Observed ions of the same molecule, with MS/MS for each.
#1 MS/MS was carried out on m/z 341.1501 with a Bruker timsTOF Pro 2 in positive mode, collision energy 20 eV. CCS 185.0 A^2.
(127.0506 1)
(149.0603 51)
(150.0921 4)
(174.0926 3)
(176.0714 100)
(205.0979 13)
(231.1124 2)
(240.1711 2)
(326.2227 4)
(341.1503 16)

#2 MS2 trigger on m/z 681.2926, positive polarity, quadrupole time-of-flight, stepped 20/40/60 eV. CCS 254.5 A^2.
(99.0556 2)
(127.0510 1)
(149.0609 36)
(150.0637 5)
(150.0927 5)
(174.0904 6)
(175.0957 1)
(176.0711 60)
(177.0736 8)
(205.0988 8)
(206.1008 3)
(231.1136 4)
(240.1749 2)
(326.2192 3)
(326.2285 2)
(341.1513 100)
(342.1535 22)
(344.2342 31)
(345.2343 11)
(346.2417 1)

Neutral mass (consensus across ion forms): 340.1428 from 341.1501 as [M+H]+, 340.1427 from 681.2926 as [2M+H]+
Q: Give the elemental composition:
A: C19H20N2O4
Q: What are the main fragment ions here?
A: from the [2M+H]+ precursor, 341.1513 C19H21N2O4+, 205.0988 C11H13N2O2+, 176.0711 C10H10NO2+, 174.0904 C11H12NO+, 149.0609 C9H9O2+
Q: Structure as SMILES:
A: O=C(NCc1ccc2c(c1)OCCO2)N1CCc2ccc(O)cc2C1
